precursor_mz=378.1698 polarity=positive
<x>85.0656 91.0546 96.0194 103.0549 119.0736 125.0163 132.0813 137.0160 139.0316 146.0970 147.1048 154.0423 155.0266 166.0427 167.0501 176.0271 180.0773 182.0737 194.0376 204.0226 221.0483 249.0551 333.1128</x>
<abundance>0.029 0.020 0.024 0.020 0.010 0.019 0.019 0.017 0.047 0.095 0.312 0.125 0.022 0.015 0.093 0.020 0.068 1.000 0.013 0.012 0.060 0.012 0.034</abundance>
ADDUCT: [M+H]+
NEUTRAL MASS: 377.1619
CANDIDATE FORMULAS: C18H24ClN5O2 (+1.8 ppm), C13H29FNO8P (+2.8 ppm), C17H29FNO3PS (+9.4 ppm); 83 CHNOPSFCl formulas within 10 ppm
FORMULA: C18H24ClN5O2
FRAGMENTS: 182.0737 C10H13ClN+, 154.0423 C8H9ClN+, 147.1048 C10H13N+
DIAGNOSTIC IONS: 91.0546 = benzyl/tropylium
SMILES: C1COCCC1n1cc(C(=O)NC(CN(C)C)c2ccc(Cl)cc2)nn1
INSTRUMENT: Bruker timsTOF Pro 2
COLLISION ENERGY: 40 eV
CCS: 201.5
